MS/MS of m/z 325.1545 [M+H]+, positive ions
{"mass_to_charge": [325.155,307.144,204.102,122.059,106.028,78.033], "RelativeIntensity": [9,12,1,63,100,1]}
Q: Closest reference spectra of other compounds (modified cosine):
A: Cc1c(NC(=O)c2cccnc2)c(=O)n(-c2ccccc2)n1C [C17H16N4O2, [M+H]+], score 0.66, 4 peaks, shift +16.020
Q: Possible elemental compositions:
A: C19H20N2O3 (-0.5 ppm), C10H22FN6O3P (-0.9 ppm), C14H21ClN6O (+2.1 ppm), C13H21N6O2P (+2.7 ppm); 21 CHNOPSFCl formulas within 5 ppm
Q: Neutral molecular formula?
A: C19H20N2O3
Q: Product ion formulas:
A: 307.144 C19H19N2O2+; 122.059 C7H8NO+; 106.028 C6H4NO+
Q: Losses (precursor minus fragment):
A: H2O (water) to 307.144
Q: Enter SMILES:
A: n1cccc(C(=O)CC2(O)C(=O)N(CCCC)c3ccccc32)c1
Q: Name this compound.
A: 1-butyl-3-hydroxy-3-[2-oxo-2-(pyridin-3-yl)ethyl]-1,3-dihydro-2H-indol-2-one
Q: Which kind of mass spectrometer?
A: Orbitrap ID-X
Q: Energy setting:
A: 20% (normalized)
